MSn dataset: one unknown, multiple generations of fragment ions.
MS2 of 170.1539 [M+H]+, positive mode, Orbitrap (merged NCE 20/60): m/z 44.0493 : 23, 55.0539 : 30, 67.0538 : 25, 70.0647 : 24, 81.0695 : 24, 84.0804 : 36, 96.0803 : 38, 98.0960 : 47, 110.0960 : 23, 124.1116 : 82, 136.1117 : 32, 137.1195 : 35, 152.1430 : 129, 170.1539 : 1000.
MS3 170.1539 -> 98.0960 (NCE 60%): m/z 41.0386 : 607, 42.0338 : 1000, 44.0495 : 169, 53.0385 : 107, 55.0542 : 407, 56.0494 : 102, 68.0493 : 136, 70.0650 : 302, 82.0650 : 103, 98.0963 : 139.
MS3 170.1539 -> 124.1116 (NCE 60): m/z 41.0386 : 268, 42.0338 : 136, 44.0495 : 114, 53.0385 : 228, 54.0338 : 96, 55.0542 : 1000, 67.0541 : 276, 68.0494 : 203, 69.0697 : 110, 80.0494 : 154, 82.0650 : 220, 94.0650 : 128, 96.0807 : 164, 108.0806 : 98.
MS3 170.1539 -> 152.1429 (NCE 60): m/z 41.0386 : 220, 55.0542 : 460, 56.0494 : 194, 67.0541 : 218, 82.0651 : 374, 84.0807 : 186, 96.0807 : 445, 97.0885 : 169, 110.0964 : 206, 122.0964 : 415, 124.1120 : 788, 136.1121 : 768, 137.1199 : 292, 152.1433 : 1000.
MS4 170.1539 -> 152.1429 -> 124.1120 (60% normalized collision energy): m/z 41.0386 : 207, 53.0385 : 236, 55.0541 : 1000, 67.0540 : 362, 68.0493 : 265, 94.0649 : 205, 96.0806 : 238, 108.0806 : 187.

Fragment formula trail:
C10H20NO+ -(C4H8O)-> C6H12N+
C10H20NO+ -(C2H6O)-> C8H14N+
C10H20NO+ -(H2O)-> C10H18N+ -(C2H4)-> C8H14N+
{"formula": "C10H19NO", "class": "Alkaloids and derivatives / Lupin alkaloids", "smiles": "OCC1CCCN2CCCCC12", "name": "Lupinine"}
